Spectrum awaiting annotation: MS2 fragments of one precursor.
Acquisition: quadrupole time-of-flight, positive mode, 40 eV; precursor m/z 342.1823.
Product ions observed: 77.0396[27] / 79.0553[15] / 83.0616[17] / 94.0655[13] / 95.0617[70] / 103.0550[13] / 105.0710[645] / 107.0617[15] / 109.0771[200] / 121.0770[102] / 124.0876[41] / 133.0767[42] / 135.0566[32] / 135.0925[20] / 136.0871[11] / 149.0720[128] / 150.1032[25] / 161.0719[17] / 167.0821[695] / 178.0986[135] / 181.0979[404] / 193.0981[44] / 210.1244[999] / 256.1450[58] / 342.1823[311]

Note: [M+H]+ assumed; M = 342.1823 - 1.0073 = 341.1750 Da.
Candidates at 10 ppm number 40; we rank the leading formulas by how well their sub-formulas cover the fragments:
C19H23N3O3 +3.2 ppm, 100%
C13H24N7O2P +6.2 ppm, 100%
C12H20FN9O2 +7.7 ppm, 100%
Rather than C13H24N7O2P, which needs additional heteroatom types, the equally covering C19H23N3O3 is selected (+3.2 ppm, RDBE 10).
Product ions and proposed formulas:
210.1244 C10H16N3O2+, loss of C9H8O
181.0979 C9H13N2O2+, loss of C10H11NO
167.0821 C8H11N2O2+, loss of C11H13NO
109.0771 C6H9N2+, loss of C13H15NO3
105.0710 C8H9+, loss of C11H15N3O3
Which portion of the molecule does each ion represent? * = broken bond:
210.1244 *N1CC(C(=O)OC)C(c2cncn2C)C1
167.0821 *C(C(=O)OC)C(*)c1cncn1C
109.0771 *CC(*)c1cncn1C
105.0710 *Cc1ccc(C)cc1
Structure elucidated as COC(=O)C1CN(C(=O)Cc2ccc(C)cc2)CC1c1cncn1C; its formula is C19H23N3O3.
